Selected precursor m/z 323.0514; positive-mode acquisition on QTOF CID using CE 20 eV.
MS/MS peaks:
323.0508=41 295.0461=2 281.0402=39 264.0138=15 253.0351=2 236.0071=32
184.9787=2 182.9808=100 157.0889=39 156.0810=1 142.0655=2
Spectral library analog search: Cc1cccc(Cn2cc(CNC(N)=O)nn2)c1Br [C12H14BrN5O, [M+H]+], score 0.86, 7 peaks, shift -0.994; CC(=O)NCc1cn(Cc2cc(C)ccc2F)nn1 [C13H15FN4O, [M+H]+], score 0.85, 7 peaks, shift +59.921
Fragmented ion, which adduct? [M+H]+
Formula: C13H15BrN4O
Assign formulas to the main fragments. 281.0402 C11H14BrN4+, 264.0138 C11H11BrN3+, 182.9808 C8H8Br+
Moieties: amide, benzene ring, aryl bromide
Predicted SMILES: CC(=O)NCc1cn(Cc2cccc(C)c2Br)nn1
